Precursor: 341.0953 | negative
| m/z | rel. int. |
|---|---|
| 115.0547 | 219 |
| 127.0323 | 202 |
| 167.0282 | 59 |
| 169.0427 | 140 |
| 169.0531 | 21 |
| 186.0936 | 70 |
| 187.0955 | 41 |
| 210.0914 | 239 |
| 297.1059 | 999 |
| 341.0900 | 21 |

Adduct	[M-H]-
Candidate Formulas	C11H15FN8O2S (+0.9 ppm), C18H18N2O3S (-3.6 ppm), C10H17ClF6N4 (-5.9 ppm), C14H24Cl2O5 (+7.3 ppm), C11H12F2N8O3 (+7.4 ppm); 89 CHNOPSFCl formulas within 10 ppm
Formula	C18H18N2O3S
Smiles	O=C(O)c1csc(CCNC(=O)C2CC23CCc2ccccc23)n1
Instrument	Bruker timsTOF Pro 2
Collision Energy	stepped 20/40/60 eV
Ccs	196.7
